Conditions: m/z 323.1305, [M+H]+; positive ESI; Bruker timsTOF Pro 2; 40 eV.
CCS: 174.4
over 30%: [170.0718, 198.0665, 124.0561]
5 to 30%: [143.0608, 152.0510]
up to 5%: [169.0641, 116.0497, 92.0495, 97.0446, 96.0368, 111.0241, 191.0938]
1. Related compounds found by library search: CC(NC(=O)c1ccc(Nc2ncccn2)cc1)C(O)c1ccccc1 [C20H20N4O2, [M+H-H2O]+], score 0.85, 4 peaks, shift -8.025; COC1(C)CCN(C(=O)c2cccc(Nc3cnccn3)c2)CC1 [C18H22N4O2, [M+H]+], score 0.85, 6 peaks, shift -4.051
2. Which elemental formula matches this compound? C18H15FN4O
3. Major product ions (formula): 198.0665 C11H8N3O+, 152.0510 C8H7FNO+, 124.0561 C7H7FN+
4. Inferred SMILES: CN(C(=O)c1cccc(Nc2cnccn2)c1)c1ccc(F)cc1
